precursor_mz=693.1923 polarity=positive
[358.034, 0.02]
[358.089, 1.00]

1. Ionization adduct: [2M+Na]+
2. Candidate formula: C16H17NO7
3. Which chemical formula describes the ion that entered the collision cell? C32H34N2NaO14+
4. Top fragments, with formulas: 358.089 C16H17NNaO7+
5. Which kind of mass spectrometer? Bruker timsTOF Pro 2
6. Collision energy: 20 eV
7. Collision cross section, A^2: 234.4
